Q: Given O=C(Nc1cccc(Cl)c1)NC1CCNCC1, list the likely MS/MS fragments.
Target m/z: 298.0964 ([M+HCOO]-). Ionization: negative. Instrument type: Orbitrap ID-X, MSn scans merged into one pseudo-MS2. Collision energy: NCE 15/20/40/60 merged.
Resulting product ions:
126.012 100
252.091 53
44.998 23
